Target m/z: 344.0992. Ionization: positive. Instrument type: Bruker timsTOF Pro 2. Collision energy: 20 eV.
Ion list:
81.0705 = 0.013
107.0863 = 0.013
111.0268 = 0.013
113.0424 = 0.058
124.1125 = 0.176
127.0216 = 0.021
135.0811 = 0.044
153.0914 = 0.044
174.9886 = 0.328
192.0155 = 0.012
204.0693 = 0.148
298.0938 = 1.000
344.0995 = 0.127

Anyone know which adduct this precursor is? [M+H]+. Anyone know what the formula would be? C15H21NO4S2. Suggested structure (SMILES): O=S(=O)(c1sc(C)cc1C)N1C(C(=O)O)CC2CCCCC21.
